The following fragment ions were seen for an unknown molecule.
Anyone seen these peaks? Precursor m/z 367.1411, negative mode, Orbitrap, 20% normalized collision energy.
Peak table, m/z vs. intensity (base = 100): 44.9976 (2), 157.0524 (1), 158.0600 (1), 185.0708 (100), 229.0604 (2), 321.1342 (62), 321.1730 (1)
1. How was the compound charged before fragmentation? [M+HCOO]-
2. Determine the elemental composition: C18H18N4O2
3. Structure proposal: O=C(Cn1cc(-c2ccccc2)ncc1=O)NCCn1cccc1
